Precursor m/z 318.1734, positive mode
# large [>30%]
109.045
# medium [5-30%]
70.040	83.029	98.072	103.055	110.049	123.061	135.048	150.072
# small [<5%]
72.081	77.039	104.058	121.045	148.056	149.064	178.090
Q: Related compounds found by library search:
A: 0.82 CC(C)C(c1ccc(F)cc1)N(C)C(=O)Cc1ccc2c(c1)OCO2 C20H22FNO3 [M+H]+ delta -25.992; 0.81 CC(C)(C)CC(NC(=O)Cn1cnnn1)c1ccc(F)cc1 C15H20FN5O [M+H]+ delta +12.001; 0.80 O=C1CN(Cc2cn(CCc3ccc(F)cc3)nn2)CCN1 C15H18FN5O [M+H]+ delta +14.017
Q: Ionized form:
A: [M+H]+
Q: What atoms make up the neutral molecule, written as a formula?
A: C16H20FN5O
Q: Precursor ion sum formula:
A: C16H21FN5O+
Q: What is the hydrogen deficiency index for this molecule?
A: 9
Q: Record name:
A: 4-[(1-ethyl-1H-1,2,3-triazol-5-yl)methyl]-1-[(3-fluorophenyl)methyl]piperazin-2-one
Q: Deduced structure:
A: CCn1nncc1CN1CCN(Cc2cccc(F)c2)C(=O)C1
Q: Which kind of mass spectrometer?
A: Bruker timsTOF Pro 2
Q: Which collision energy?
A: 60 eV
Q: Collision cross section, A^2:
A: 172.3
